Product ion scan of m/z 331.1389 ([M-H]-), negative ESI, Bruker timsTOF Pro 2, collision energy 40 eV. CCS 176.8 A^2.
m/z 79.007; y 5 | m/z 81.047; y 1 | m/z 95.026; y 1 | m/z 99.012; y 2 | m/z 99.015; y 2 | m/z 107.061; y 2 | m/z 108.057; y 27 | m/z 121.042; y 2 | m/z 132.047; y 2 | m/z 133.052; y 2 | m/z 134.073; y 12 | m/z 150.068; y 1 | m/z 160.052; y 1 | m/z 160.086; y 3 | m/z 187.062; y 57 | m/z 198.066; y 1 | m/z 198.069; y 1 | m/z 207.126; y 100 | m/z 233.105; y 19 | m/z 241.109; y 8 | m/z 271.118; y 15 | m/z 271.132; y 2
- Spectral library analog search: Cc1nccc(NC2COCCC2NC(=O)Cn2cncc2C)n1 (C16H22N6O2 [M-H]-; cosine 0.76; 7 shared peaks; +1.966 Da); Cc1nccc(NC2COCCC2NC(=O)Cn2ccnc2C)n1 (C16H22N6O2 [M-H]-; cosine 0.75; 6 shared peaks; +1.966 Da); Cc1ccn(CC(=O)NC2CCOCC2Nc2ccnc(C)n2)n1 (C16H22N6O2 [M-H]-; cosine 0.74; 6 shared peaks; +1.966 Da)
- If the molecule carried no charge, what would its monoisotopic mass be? 332.1460
- Formula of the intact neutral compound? C14H19F3N4O2
- Loss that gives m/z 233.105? C3H5F3
- SMILES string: Cc1nccc(NC2COCCC2NC(=O)CCC(F)(F)F)n1
